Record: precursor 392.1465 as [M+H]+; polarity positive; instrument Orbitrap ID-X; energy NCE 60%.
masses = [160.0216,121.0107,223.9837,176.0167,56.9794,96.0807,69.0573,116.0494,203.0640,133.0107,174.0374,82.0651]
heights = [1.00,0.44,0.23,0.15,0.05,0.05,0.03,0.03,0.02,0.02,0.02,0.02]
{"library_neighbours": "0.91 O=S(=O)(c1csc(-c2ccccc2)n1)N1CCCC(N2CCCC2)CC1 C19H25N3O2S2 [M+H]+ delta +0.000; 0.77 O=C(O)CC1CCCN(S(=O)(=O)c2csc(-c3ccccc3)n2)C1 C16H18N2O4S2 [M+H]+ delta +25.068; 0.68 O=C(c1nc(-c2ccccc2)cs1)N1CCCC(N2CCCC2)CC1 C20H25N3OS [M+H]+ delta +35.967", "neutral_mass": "391.1388", "formula": "C19H25N3O2S2", "fragments": "223.9837 C9H6NO2S2+; 160.0216 C9H6NS+; 96.0807 C6H10N+; 69.0573 C4H7N+", "groups": "tertiary amine, sulfonamide, benzene ring, pyrrolidine, thiazole", "smiles": "S(=O)(=O)(c1cnc(-c2ccccc2)s1)N1CCCC(N2CCCC2)CC1"}
